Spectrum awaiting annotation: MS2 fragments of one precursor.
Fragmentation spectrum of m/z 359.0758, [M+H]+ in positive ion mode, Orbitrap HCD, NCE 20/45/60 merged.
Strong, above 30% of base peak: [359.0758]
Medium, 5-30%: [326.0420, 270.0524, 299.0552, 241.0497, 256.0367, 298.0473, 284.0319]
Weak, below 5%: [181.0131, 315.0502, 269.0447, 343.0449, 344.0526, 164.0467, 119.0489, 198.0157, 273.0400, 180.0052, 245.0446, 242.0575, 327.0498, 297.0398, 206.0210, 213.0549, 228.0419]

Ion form [M+H]+; neutral M computed as 359.0758 - 1.0073 = 358.0685.
My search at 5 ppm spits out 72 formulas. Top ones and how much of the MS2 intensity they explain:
C18H14O8 -1.0 ppm, 100%
C12H15N4O7P +1.9 ppm, 100%
C11H14N6O6S -2.9 ppm, 100%
Rather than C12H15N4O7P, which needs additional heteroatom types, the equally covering C18H14O8 is selected (-1.0 ppm, RDBE 12).
Product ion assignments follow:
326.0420 C17H10O7+, loss of CH5O
315.0502 C16H11O7+, loss of C2H4O
299.0552 C16H11O6+, loss of C2H4O2
298.0473 C16H10O6+, loss of C2H5O2
284.0319 C15H8O6+, loss of C3H7O2
270.0524 C15H10O5+, loss of C3H5O3
269.0447 C15H9O5+, loss of C3H6O3
Substructure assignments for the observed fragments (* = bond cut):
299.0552 *c1cc(-c2coc3cc4c(c(O)c3c2=O)OCO4)cc(O)c1*
298.0473 *c1cc(-c2coc3cc4c(c(O)c3c2=O)OCO4)cc(O)c1*
The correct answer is Dichotomitin, C18H14O8, SMILES COc1cc(-c2coc3cc4c(c(O)c3c2=O)OCO4)cc(O)c1OC.
Chemical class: Phenylpropanoids and polyketides / Isoflavonoids
